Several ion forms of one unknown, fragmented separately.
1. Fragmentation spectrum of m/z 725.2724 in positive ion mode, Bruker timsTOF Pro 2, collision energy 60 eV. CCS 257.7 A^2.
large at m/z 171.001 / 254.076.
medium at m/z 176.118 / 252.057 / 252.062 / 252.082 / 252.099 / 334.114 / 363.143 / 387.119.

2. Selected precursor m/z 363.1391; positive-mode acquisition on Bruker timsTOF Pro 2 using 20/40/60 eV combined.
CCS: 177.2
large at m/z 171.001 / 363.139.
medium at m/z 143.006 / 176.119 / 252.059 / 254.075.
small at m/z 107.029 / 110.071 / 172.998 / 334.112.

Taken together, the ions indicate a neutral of 362.1326 from 725.2724 as [2M+H]+, 362.1318 from 363.1391 as [M+H]+.
Elemental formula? C18H20ClFN4O. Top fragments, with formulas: from the [2M+H]+ precursor, 176.118 C10H14N3+; 171.001 C8H5ClFO+. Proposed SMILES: c1(F)c(C(=O)N2CCC(n3ncc4c3CNC4)CC2)ccc(C)c1Cl.
